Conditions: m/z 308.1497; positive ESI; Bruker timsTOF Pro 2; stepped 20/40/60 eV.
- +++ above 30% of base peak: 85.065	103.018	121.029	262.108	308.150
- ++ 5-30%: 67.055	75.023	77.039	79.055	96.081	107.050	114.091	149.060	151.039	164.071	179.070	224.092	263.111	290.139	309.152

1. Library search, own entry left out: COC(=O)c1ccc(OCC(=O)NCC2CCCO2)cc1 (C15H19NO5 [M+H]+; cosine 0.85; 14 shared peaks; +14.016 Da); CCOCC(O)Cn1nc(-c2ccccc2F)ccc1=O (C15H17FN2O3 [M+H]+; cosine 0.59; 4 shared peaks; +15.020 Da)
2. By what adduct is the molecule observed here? [M+H]+
3. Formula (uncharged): C16H21NO5
4. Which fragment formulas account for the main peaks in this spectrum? 262.108 C14H16NO4+; 179.070 C10H11O3+; 121.029 C7H5O2+; 103.018 C7H3O+; 85.065 C5H9O+
5. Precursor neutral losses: C2H6O (ethanol) to 262.108
6. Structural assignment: CCOC(=O)c1ccc(OCC(=O)NCC2CCCO2)cc1
